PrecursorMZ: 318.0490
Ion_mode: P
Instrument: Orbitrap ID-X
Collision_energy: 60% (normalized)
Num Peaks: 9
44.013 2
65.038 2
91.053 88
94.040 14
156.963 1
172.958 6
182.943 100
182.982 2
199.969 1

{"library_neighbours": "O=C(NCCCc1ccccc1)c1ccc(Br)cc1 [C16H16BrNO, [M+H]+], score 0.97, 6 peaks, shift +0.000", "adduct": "[M+H]+", "formula": "C16H16BrNO", "smiles": "O=C(NCCCc1ccccc1)c1ccccc1Br"}
